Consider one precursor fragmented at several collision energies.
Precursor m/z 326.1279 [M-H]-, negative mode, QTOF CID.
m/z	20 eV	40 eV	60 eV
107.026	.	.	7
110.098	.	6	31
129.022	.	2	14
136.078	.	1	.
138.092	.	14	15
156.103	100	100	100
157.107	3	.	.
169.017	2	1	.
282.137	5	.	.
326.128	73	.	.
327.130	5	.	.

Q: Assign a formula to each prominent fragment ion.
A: 156.103 C8H14NO2-; 138.092 C8H12NO-; 129.022 C5H6ClN2-; 110.098 C7H12N-
Q: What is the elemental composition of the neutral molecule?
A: C15H22ClN3O3
Q: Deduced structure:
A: Cc1nn(CC(=O)N2CCCCC2CCC(=O)O)c(C)c1Cl
